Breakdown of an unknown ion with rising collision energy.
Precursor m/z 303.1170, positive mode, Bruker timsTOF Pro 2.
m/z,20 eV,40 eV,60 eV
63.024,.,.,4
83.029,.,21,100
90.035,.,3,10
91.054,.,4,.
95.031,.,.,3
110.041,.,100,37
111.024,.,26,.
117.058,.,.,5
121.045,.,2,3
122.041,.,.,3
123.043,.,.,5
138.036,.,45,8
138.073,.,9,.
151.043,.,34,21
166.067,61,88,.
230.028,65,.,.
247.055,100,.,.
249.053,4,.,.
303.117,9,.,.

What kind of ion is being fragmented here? [M+H]+
What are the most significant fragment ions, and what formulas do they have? 247.055 C9H12FN2O3S+, 230.028 C9H9FNO3S+, 166.067 C9H9FNO+, 138.036 C7H5FNO+, 110.041 C6H5FN+
Molecular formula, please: C13H19FN2O3S
Top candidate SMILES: c1(NC(=O)CC)ccc(F)c(S(=O)(=O)NC(C)(C)C)c1
